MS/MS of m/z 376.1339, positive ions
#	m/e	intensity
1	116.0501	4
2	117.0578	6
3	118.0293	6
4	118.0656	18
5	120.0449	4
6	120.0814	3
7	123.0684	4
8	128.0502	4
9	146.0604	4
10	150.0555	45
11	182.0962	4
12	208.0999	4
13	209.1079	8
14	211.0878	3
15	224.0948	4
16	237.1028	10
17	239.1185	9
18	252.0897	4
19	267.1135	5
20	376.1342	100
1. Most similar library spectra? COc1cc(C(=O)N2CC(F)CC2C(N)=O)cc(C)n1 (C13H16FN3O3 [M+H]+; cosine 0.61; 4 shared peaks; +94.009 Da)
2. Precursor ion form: [M+H]+
3. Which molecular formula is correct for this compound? C18H21N3O4S
4. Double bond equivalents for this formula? 10
5. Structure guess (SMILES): CCNS(=O)(=O)c1ccc2c(c1)N(C(=O)Cc1ccc(OC)cn1)CC2
6. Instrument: Bruker timsTOF Pro 2
7. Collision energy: 20/40/60 eV combined
8. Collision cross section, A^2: 186.1
